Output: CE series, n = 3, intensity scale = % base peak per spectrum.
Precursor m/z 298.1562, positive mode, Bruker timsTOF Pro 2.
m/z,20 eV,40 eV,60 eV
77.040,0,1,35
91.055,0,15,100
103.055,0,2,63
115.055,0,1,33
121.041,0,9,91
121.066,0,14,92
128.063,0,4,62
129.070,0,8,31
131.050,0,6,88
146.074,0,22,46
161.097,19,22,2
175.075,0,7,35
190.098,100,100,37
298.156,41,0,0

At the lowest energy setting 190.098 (C10H12N3O+) is the base peak; at the highest, 91.055 (C7H7+) is.
Question: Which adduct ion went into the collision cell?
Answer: [M+H]+
Question: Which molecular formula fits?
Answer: C17H19N3O2
Question: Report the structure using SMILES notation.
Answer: NC(=O)c1ccnc(N2CCCC2c2ccc(OC)cc2)c1
